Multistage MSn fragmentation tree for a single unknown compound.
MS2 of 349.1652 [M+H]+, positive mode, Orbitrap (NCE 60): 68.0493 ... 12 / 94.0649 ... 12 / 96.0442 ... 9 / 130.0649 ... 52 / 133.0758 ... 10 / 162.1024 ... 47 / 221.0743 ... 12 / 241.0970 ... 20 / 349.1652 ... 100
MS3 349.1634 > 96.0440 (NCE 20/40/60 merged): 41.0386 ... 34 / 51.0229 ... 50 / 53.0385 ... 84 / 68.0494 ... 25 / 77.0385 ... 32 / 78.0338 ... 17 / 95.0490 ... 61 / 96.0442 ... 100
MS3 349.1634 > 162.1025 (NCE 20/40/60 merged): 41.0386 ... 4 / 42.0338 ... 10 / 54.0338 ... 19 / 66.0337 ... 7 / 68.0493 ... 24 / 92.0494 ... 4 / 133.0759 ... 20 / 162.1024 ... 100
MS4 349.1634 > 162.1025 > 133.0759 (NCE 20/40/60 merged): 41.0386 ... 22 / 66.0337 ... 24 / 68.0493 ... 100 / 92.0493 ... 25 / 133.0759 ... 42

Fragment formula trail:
C20H21N4O2+ -(C15H15N3O)-> C5H6NO+
C20H21N4O2+ -(C11H9NO2)-> C9H12N3+ -(CH3N)-> C8H9N2+
formula: C20H20N4O2
smiles: Cc1cc(N2CC3C(=O)N(c4ccccc4)C(=O)C3C2)nc(C2CC2)n1
